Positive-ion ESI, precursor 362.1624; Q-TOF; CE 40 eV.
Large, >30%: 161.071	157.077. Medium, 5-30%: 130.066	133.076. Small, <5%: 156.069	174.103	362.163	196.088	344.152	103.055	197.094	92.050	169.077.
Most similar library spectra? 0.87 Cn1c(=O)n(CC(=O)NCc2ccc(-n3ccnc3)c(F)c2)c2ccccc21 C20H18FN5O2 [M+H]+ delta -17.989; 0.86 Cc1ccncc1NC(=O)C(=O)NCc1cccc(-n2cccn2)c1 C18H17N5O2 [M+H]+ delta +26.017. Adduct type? [M+H]+. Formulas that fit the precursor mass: C20H19N5O2 (+3.5 ppm), C17H23N5O2S (-5.9 ppm), C9H25ClFN9OS (-6.7 ppm); 65 CHNOPSFCl formulas within 10 ppm. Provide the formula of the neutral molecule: C20H19N5O2. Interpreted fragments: 161.071 C9H9N2O+, 157.077 C10H9N2+, 130.066 C9H8N+. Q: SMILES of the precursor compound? c1ccc(CNC(=O)Cn2c(=O)n(C)c3ccccc32)c(-n2ccnc2)c1.
